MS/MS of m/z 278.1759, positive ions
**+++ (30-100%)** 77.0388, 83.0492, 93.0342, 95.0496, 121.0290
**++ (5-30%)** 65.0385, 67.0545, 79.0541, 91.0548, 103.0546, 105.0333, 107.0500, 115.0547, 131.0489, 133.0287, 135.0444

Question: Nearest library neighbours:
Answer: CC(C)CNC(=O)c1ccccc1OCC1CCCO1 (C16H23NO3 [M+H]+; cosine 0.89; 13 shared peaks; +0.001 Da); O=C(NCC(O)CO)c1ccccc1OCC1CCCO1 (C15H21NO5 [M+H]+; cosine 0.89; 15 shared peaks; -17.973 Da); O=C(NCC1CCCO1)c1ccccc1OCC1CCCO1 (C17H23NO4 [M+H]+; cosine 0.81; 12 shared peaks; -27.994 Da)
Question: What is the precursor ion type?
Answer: [M+H]+
Question: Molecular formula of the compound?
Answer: C16H23NO3
Question: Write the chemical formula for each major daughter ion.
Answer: 121.0290 C7H5O2+; 83.0492 C5H7O+; 77.0388 C6H5+
Question: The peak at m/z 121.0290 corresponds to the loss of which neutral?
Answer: C9H19NO
Question: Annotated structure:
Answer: CCC(C)NC(=O)c1ccccc1OCC1CCCO1
Question: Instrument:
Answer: Bruker timsTOF Pro 2
Question: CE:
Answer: 60 eV
Question: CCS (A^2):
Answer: 166.4
